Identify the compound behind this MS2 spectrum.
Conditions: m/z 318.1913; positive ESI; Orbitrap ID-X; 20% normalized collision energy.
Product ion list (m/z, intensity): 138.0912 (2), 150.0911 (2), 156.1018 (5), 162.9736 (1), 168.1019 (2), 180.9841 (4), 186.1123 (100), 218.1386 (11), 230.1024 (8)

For [M+H]+ the neutral molecule weighs 318.1913 - 1.0073 = 317.1840.
5 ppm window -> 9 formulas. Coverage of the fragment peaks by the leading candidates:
C15H27NO6 +0.6 ppm, 95%
C16H23N5O2 -3.6 ppm, 8%
C14H22F3N5 +4.1 ppm, 6%
C16H28FNO2S +4.9 ppm, 8%
Evidence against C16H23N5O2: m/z 186.1123 is matched only by C9H16NO3+ from C15H27NO6.
Preferred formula C15H27NO6 -- +0.6 ppm, RDBE 3, strongest fragment support.
Assign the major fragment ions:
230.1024 C10H16NO5+, loss of C5H12O
218.1386 C10H20NO4+, loss of a Boc group, as isobutene + CO2 (C5H8O2)
186.1123 C9H16NO3+, loss of C6H12O3
156.1018 C8H14NO2+, loss of C7H14O4
Structural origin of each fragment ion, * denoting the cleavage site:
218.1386 *N1CCCC1C(OCOC)C(C)C(=O)O
186.1123 *COC(C(C)C(=O)O)C1CCCN1*
The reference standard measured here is Monomethyl auristatin E intermediate-2, C15H27NO6, COCOC(C(C)C(=O)O)C1CCCN1C(=O)OC(C)(C)C.
